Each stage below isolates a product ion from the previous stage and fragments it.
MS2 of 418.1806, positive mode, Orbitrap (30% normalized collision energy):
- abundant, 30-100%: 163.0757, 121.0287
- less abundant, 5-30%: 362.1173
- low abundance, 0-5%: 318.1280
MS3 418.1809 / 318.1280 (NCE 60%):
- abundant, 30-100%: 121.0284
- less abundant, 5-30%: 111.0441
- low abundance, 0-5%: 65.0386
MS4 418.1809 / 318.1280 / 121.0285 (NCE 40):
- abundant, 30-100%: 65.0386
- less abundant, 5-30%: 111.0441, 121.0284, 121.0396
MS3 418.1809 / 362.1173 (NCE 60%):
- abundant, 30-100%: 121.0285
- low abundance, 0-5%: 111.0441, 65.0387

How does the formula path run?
C21H28N3O4S+, minus C5H8O2 gives C16H20N3O2S+, minus C9H15N3S gives C7H5O2+
C21H28N3O4S+, minus C4H8 gives C17H20N3O4S+
Q: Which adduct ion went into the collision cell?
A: [M+H]+
Q: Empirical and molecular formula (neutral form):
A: C21H27N3O4S
Q: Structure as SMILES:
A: CC(C)Oc1ccc(C(=O)Nc2nc3c(s2)CN(C(=O)OC(C)(C)C)CC3)cc1
Q: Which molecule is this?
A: autogramin-2
